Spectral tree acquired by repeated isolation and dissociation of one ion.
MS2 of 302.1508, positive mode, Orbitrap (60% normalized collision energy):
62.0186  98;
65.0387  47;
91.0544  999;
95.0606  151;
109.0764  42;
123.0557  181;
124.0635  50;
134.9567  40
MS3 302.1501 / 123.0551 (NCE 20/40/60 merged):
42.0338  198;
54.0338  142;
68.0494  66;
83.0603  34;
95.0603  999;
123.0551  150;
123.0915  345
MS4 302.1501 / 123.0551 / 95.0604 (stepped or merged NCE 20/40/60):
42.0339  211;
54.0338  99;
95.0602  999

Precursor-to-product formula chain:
C16H20N3O3+, minus C10H13NO2 gives C6H7N2O+, minus CO gives C5H7N2+
Q: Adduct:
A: [M+H]+
Q: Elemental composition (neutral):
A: C16H19N3O3
Q: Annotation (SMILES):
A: Cn1cc(C2CCOC2C(=O)NOCc2ccccc2)cn1
